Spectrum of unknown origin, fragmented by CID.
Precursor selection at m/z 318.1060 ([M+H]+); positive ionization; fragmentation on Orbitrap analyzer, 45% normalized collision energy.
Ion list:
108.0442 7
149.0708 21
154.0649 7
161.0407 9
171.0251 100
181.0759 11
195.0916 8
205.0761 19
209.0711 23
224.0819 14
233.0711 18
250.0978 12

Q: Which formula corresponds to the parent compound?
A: C16H13F2N3O2
Q: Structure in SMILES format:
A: Cc1[nH]nc2cc(NC(=O)c3cccc(OC(F)F)c3)ccc12
